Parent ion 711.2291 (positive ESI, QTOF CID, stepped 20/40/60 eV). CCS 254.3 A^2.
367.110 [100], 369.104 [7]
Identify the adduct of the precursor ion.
[2M+Na]+
Suggest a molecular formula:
C15H21FN2O4S
